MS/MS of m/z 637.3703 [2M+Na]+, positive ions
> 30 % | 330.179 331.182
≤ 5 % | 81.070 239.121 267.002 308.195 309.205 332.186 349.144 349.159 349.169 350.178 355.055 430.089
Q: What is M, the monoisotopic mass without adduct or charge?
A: 307.1896
Q: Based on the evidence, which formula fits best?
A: C16H25N3O3
Q: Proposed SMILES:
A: CC(OCC1CCCO1)C(=O)N1CCCC(n2ccnc2)C1
Q: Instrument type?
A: Bruker timsTOF Pro 2
Q: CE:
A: 20/40/60 eV combined
Q: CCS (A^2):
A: 238.4
